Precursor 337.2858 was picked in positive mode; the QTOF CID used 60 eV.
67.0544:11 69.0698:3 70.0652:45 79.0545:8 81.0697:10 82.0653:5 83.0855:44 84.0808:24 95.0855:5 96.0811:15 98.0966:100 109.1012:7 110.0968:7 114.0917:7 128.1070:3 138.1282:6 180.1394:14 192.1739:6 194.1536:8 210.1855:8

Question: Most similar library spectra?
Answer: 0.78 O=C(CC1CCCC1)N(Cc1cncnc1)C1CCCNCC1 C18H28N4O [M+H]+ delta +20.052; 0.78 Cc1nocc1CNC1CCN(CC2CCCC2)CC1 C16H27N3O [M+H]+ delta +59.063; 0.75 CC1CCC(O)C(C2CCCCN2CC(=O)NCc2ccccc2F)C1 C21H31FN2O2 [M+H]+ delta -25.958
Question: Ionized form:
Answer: [M+H]+
Question: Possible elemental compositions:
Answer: C20H36N2O2 (+2.5 ppm), C25H36 (-9.4 ppm), C18H35F3N2 (+9.8 ppm); 8 CHNOPSFCl formulas within 10 ppm
Question: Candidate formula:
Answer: C20H36N2O2
Question: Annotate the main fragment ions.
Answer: 98.0966 C6H12N+, 83.0855 C6H11+, 70.0652 C4H8N+
Question: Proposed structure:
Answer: O=C(CC1CCCC1)NC1CCN(CC(O)C2CCCCC2)CC1
